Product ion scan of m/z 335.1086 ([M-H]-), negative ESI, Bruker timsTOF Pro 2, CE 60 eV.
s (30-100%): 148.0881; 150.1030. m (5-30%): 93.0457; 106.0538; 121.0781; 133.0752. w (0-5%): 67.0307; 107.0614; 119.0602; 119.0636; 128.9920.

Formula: C16H18ClFN4O
Can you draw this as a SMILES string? O=C(NCc1ccc(Cl)cc1F)N1CCC(c2ccn[nH]2)CC1
